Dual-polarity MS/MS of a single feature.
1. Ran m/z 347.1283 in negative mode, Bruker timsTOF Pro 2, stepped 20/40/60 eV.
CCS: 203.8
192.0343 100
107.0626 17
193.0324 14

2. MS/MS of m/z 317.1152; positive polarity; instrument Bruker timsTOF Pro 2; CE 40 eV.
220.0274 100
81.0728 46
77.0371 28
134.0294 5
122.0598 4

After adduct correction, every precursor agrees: 348.1356 from 347.1283 as [M-H]-; 348.1341 from 317.1152 as [M+H-CH3OH]+.
Q: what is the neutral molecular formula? C17H21ClN4O2
Peak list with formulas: from the [M+H-CH3OH]+ precursor, 220.0274 C10H7ClN3O+; 122.0598 C7H8NO+; 77.0371 C6H5+
Assigned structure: COC(C)(CNC(=O)Nc1ccn(-c2ccc(Cl)cc2)n1)C1CC1
